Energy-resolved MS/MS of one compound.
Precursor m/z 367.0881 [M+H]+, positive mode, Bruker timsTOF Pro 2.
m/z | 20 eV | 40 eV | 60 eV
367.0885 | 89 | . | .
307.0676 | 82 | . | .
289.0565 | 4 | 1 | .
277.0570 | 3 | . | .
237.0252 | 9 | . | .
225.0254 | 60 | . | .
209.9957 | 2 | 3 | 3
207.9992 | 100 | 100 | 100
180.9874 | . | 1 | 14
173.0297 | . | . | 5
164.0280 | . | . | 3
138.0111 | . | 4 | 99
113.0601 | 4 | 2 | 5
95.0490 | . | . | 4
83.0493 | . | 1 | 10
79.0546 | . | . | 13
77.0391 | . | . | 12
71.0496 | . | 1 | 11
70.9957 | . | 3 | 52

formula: C17H19ClN2O3S
smiles: O=C(O)CC1(NCc2csc(-c3ccc(Cl)cc3)n2)CCOCC1
